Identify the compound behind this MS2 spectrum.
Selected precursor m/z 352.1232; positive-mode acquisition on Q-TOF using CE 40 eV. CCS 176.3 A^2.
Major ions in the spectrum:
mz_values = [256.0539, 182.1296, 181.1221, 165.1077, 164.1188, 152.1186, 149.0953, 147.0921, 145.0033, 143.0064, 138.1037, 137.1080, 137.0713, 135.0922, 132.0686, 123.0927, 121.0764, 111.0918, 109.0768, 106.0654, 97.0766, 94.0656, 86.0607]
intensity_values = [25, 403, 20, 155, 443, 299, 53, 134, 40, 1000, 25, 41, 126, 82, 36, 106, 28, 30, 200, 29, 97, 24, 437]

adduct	[M+H]+
neutral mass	351.1150
formula	C17H19ClFN3O2
rdbe	9
groups	amide; benzene ring; pyrazole; aryl fluoride; aryl chloride
smiles	Cn1cc(C2OCCC2NC(=O)Cc2cccc(Cl)c2F)c(C)n1
name	2-(3-chloro-2-fluorophenyl)-N-[(2R,3S)-2-(1,3-dimethyl-1H-pyrazol-4-yl)oxolan-3-yl]acetamide
